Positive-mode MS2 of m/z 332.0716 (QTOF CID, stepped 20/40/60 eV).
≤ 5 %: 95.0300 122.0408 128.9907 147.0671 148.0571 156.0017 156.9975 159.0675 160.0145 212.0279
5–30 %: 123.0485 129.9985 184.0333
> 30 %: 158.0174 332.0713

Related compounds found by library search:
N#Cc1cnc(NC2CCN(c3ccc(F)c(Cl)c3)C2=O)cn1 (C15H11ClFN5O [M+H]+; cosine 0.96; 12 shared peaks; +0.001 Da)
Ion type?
[M+H]+
Monoisotopic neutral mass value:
331.0636
Formula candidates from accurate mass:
C15H11ClFN5O (+2.1 ppm), C11H19ClFNO5S (-4.0 ppm), C10H20Cl2N3O3P (+7.2 ppm), C11H17F3NO3PS (+7.4 ppm), C10H18ClNO9 (-8.1 ppm); 76 CHNOPSFCl formulas within 10 ppm
Deduce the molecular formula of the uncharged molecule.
C15H11ClFN5O
Which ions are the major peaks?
184.0333 C9H8ClFN+; 158.0174 C7H6ClFN+; 148.0571 C9H7FN+; 129.9985 C6H4ClF+; 128.9907 C6H3ClF+; 123.0485 C7H6FN+; 122.0408 C7H5FN+; 95.0300 C6H4F+
Give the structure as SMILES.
N#Cc1cnc(NC2CCN(c3ccc(Cl)c(F)c3)C2=O)cn1
